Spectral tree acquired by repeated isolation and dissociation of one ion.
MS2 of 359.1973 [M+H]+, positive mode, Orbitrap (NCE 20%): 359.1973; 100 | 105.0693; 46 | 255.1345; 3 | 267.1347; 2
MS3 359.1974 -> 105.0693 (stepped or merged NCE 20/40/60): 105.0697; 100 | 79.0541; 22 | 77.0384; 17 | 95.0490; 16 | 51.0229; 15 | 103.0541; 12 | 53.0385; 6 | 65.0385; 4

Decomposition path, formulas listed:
C21H23N6+ -(C13H14N6)-> C8H9+
Question: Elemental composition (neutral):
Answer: C21H22N6
Question: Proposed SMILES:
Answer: c1cc(C)ccc1Nc1nc(NCc2ccc(C)cc2)nc2c1cnn2C
